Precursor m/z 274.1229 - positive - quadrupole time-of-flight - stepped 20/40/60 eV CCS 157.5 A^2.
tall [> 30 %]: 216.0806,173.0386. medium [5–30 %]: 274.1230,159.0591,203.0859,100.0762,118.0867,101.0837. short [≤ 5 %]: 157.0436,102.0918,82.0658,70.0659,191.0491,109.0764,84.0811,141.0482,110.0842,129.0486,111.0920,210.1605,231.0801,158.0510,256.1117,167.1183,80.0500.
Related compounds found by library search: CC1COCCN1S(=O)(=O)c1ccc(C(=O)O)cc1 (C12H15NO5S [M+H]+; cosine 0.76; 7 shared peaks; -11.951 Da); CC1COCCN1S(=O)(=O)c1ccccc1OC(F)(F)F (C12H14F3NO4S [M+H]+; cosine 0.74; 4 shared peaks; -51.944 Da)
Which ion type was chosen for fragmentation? [M+H]+
Formulas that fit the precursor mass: C8H20FN3O4S (-0.8 ppm), C11H16F5NO (+1.5 ppm), C11H19N3O3S (+3.3 ppm), C9H21FNO5P (+5.4 ppm), C12H12FN7 (+6.6 ppm); 25 CHNOPSFCl formulas within 10 ppm
Which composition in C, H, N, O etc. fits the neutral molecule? C11H19N3O3S
Deduce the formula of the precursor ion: C11H20N3O3S+
Any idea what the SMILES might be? CC(C)c1nc(S(=O)(=O)N(CCO)C2CC2)c[nH]1
